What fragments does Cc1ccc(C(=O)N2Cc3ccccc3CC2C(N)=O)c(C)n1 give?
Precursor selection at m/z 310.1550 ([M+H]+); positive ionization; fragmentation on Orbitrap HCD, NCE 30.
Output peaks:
M/Z & rel. int. \\
106.0649 & 3 \\
134.0598 & 100 \\
136.0755 & 8 \\
265.1338 & 6 \\
310.1557 & 4 \\
